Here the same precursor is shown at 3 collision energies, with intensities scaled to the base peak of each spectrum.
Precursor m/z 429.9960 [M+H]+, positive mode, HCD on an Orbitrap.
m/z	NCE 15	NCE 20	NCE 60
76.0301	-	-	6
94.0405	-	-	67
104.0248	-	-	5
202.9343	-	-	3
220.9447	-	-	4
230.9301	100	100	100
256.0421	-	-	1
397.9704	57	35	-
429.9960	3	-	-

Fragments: 397.9704 C15H13INO2S+, 230.9301 C7H4IO+
Formula: C16H16INO3S
Smiles: COC(=O)c1cc(C(C)C)sc1NC(=O)c1ccccc1I
